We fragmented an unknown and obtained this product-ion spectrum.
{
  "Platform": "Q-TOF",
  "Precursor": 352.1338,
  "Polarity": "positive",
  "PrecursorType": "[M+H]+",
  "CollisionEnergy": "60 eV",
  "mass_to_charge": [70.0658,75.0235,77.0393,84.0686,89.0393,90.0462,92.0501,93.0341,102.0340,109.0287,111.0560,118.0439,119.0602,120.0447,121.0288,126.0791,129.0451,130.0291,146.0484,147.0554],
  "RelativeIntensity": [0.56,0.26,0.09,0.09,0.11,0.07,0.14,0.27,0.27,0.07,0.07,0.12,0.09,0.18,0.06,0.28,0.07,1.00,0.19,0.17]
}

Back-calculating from [M+H]+, 352.1338 - 1.0073 yields a neutral mass of 351.1265 Da.
Mass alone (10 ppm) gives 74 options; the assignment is C16H21N3O4S, error +3.5 ppm, RDBE 8.
Main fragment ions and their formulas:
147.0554 C8H7N2O+, loss of C8H15NO3S
146.0484 C8H6N2O+, loss of C8H16NO3S
126.0791 C6H10N2O+, loss of C10H12NO3S
93.0341 C6H5O+, loss of C10H17N3O3S
89.0393 C7H5+, loss of C9H17N3O4S
75.0235 C6H3+, loss of C10H19N3O4S
70.0658 C4H8N+, loss of C12H14N2O4S; pyrrolinium (proline/pyrrolidine immonium)
Which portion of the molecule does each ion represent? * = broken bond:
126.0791 *Cc1nnc(C(C)C)o1
93.0341 *Oc1ccc(*)cc1
75.0235 *c1ccc(*)cc1
70.0658 *N1CCCC1
The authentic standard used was 2-(propan-2-yl)-5-{[4-(pyrrolidine-1-sulfonyl)phenoxy]methyl}-1,3,4-oxadiazole, C16H21N3O4S, SMILES CC(C)c1nnc(COc2ccc(S(=O)(=O)N3CCCC3)cc2)o1.
